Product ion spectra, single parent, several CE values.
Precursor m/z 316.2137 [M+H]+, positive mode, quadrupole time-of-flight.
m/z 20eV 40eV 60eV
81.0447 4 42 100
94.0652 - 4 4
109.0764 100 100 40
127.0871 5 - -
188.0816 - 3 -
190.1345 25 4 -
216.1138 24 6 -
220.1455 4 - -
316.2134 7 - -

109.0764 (C6H9N2+) is most intense at low collision energy but is overtaken by 81.0447 (C4H5N2+) at high collision energy.
Q: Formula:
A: C17H25N5O
Q: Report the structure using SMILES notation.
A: CCn1cc(CN2CCCN(C(=O)c3cccn3C)CC2)cn1
